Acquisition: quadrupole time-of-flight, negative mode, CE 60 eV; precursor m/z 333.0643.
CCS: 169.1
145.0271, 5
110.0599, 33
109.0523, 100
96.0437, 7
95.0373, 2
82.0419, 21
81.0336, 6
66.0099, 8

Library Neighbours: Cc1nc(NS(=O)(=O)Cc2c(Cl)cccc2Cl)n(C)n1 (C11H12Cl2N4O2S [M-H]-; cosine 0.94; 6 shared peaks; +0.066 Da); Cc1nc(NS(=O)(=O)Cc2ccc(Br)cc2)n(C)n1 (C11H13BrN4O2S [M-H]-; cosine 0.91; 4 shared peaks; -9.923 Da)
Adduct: [M-H]-
Formula: C12H13F3N4O2S
Precursor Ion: C12H12F3N4O2S-
Fragments: 145.0271 C7H4F3-; 109.0523 C4H5N4-
Smiles: Cc1nc(NS(=O)(=O)Cc2ccccc2C(F)(F)F)n(C)n1
